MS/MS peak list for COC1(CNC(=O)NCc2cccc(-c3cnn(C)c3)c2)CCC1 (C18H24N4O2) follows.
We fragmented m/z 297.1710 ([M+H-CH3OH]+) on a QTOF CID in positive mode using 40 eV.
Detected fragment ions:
strong (>30%): 171.093 [C11H11N2+]
medium (5-30%): 214.098 [C12H12N3O+] 156.069 [C10H8N2+] 155.062 [C10H7N2+] 144.080 143.075 130.066 103.054 84.081 [C5H10N+] 67.055 [C5H7+]
weak (<5%): 117.071 115.057
CCS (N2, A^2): 175.8
